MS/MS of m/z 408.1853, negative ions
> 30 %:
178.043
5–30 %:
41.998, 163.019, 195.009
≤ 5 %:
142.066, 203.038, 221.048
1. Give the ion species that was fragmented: [M-H]-
2. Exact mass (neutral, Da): 409.1921
3. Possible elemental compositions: C13H27N7O8 (+1.1 ppm), C24H28ClN3O (+1.2 ppm), C14H25F6N5O2 (+3.3 ppm); 43 CHNOPSFCl formulas within 5 ppm
4. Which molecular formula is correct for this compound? C24H28ClN3O
5. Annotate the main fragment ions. 221.048 C11H10ClN2O-; 178.043 C10H9ClN-; 41.998 CNO-
6. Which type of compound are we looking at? Phenylpiperidines
7. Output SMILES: CCc1c(C(=O)NCCc2ccc(N3CCCCC3)cc2)[nH]c2ccc(Cl)cc12
8. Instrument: Orbitrap ID-X
9. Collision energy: 60% (normalized)
